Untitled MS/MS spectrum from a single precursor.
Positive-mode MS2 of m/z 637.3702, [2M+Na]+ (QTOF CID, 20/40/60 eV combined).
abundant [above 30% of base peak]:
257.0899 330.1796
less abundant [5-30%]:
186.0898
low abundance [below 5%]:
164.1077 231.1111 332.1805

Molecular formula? C16H25N3O3. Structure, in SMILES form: CCOc1ccccc1NC(C)C(=O)NC(=O)NC(C)(C)C.
